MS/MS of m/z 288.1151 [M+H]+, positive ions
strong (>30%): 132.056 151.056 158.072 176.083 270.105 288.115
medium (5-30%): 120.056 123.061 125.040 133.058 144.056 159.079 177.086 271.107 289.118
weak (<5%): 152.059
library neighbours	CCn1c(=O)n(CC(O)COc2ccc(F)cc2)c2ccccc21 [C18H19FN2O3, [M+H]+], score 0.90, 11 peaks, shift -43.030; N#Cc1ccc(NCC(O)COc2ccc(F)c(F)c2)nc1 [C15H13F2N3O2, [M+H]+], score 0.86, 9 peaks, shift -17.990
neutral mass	287.1070
formula	C15H14FN3O2
precursor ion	C15H15FN3O2+
smiles	N#Cc1ccc(NCC(O)COc2ccc(F)cc2)nc1
name	6-{[3-(4-fluorophenoxy)-2-hydroxypropyl]amino}pyridine-3-carbonitrile
instrument	Bruker timsTOF Pro 2
collision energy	20 eV
ccs	171.7
